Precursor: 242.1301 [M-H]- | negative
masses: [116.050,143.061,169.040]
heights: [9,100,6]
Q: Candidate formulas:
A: C6H19ClFN7 (-0.3 ppm), C14H17N3O (+0.9 ppm), C11H18FN3O2 (-3.8 ppm); 8 CHNOPSFCl formulas within 10 ppm
Q: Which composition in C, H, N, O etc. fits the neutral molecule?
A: C14H17N3O
Q: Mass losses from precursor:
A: C4H11N (diethylamine) to 169.040
Q: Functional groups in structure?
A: urea, benzene ring, pyridine
Q: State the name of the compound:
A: 3,3-diethyl-1-(quinolin-3-yl)urea
Q: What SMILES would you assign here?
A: CCN(CC)C(=O)Nc1cnc2ccccc2c1
Q: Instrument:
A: Bruker timsTOF Pro 2
Q: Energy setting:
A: 40 eV
Q: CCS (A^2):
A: 159.2
